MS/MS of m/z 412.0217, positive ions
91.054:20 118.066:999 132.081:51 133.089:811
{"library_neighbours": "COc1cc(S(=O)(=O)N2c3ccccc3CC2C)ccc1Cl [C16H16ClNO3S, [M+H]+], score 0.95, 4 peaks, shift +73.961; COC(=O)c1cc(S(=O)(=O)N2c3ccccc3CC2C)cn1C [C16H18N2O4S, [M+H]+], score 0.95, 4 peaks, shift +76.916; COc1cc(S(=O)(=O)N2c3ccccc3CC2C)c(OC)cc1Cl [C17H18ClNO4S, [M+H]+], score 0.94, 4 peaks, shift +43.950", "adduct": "[M+H]+", "formula": "C17H18BrNO4S", "rdbe": "9", "smiles": "COc1cc(S(=O)(=O)N2c3ccccc3CC2C)c(OC)cc1Br", "instrument": "Bruker timsTOF Pro 2", "collision_energy": "40 eV", "ccs": "180.2"}
